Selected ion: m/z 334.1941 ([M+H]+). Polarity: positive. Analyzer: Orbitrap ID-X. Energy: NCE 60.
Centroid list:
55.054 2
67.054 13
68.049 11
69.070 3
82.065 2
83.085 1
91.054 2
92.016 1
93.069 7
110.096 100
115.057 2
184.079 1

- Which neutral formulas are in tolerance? C18H27N3OS (-2.0 ppm), C19H28NO2P (+3.2 ppm), C18H24FN3O2 (+4.7 ppm); 14 CHNOPSFCl formulas within 5 ppm
- MolecularFormula: C18H27N3OS
- Which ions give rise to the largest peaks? 110.096 C7H12N+; 93.069 C7H9+; 69.070 C5H9+; 68.049 C4H6N+; 67.054 C5H7+
- Structure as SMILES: Cc1cnn(C2CC3CCC(C2)N3C(=O)CSC2CCCC2)c1
